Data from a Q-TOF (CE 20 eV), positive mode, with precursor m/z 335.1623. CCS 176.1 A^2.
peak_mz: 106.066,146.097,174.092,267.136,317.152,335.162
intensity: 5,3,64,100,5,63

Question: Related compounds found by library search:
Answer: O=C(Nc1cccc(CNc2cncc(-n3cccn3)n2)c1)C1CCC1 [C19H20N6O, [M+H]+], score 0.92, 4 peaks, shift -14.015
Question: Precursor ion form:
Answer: [M+H]+
Question: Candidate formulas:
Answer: C17H31ClS2 (-1.6 ppm), C18H18N6O (+2.4 ppm), C8H24F2N8S2 (+5.0 ppm); 49 CHNOPSFCl formulas within 10 ppm
Question: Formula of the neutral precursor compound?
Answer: C18H18N6O
Question: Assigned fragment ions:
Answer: 317.152 C18H17N6+, 267.136 C14H15N6+, 174.092 C11H12NO+, 146.097 C10H12N+, 106.066 C7H8N+
Question: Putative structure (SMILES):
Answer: O=C(Nc1cccc(CNc2cncc(-n3cccn3)n2)c1)C1CC1
Question: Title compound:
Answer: N-[3-({[6-(1H-pyrazol-1-yl)pyrazin-2-yl]amino}methyl)phenyl]cyclopropanecarboxamide
